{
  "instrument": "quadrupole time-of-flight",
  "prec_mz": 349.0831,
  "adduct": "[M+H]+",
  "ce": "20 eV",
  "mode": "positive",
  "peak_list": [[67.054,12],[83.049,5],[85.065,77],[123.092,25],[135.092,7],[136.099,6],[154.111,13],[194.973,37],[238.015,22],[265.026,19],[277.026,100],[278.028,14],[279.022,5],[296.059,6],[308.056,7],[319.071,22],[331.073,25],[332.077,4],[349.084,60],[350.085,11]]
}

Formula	C14H15F3N2O3S
Smiles	N#CCCN(CC1CCOC1)S(=O)(=O)c1cc(F)c(F)cc1F
